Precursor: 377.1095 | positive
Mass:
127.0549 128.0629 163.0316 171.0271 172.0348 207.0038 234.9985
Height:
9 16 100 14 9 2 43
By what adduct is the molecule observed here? [M+H]+. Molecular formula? C19H21ClN2O2S. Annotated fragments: 234.9985 C12H8ClOS+; 172.0348 C11H8S+; 171.0271 C11H7S+. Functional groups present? amide; benzene ring; piperidine; thiophene; aryl chloride. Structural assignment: CC(=O)NC1CCN(C(=O)c2cc(C)c(-c3cccc(Cl)c3)s2)CC1. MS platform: Bruker timsTOF Pro 2. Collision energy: 60 eV. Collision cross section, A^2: 195.8.
